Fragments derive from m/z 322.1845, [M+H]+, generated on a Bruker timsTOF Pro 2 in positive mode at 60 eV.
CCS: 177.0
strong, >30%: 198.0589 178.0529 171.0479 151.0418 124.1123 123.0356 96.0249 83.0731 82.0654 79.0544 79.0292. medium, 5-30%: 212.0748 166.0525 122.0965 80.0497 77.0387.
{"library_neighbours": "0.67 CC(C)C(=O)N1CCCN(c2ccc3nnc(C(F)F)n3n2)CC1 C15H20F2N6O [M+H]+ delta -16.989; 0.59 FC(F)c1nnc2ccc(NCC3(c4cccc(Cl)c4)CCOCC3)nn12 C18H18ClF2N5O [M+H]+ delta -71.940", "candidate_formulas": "C16H21F2N5 (+2.2 ppm), C14H27NO7 (-4.8 ppm), C9H24N9O2P (-5.7 ppm), C15H25F2NO4 (+6.4 ppm); 18 CHNOPSFCl formulas within 10 ppm", "formula": "C16H21F2N5", "fragments": "198.0589 C7H6F2N5+, 171.0479 C6H5F2N4+, 151.0418 C6H4FN4+, 83.0731 C5H9N+, 82.0654 C5H8N+", "smiles": "FC(F)c1nnc2ccc(N3CCCCC3CC3CCC3)nn12"}
